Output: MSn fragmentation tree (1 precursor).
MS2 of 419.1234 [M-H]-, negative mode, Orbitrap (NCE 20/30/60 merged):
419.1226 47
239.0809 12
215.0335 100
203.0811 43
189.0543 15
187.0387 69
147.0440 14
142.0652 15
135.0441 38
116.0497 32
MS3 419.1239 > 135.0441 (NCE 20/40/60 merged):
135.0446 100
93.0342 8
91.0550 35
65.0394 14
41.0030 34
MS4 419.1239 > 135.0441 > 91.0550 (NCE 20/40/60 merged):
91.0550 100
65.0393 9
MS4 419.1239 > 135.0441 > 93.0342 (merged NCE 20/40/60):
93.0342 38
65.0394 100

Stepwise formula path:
C23H19N2O6- -(C15H12N2O4)-> C8H7O2- -(CO2)-> C7H7-
C23H19N2O6- -(C15H12N2O4)-> C8H7O2- -(C2H2O)-> C6H5O-
{"formula": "C23H20N2O6", "class": "Organic acids and derivatives / Carboxylic acids and derivatives", "smiles": "Cc1c(CC(=O)NC(Cc2c[nH]c3ccccc23)C(=O)O)c(=O)oc2cc(O)ccc12", "name": "EiM07-20340"}
